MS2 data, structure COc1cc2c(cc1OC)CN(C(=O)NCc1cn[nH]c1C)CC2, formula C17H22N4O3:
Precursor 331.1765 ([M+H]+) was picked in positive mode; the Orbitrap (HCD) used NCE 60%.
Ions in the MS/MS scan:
{95.060, 100}; {83.060, 50}; {165.091, 21}; {138.066, 20}; {176.071, 15}; {189.078, 10};
{150.067, 9}; {205.074, 9}; {56.013, 8}; {68.049, 8}; {192.102, 6}; {190.050, 6};
{66.034, 6}; {204.066, 5}; {177.078, 5}; {160.076, 5}
